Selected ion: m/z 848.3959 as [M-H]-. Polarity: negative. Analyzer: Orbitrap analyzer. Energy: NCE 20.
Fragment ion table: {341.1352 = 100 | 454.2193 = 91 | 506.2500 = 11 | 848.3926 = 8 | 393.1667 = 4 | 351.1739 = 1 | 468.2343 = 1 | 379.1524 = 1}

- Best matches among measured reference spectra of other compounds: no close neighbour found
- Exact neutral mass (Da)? 849.4034
- Neutral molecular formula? C42H51N13O7
- Structure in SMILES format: CCn1nc(C)cc1C(=O)Nc1nc2cc(C(N)=O)cc(OC)c2n1CC=CCn1c(NC(=O)c2cc(C)nn2CC)nc2cc(C(N)=O)cc(OCCCN3CCOCC3)c21
- Name: diABZI STING agonist-1
